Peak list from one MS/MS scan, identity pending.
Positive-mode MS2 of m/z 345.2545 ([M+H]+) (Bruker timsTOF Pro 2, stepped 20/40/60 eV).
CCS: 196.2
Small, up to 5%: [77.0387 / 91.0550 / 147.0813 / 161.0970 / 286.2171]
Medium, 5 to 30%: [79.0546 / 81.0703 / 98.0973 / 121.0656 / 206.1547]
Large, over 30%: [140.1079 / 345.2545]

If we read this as [M+H]+, the neutral should be 345.2545 - 1.0073 = 344.2472 Da.
At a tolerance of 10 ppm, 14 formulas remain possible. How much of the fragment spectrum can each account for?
C21H32N2O2 +2.5 ppm, 100%
C16H33ClN6 +4.9 ppm, 70%
C14H29FN8O +6.9 ppm, 95%
Preferred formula C21H32N2O2 -- +2.5 ppm, RDBE 7, strongest fragment support.
Peak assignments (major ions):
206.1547 C13H20NO+, loss of C8H13NO
140.1079 C8H14NO+, loss of C13H19NO
121.0656 C8H9O+, loss of C13H24N2O
98.0973 C6H12N+, loss of C15H21NO2
81.0703 C6H9+, loss of C15H24N2O2
The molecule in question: N-(4-{4-[(3-methoxyphenyl)methyl]piperidin-1-yl}cyclohexyl)acetamide (C21H32N2O2), SMILES COc1cccc(CC2CCN(C3CCC(NC(C)=O)CC3)CC2)c1.
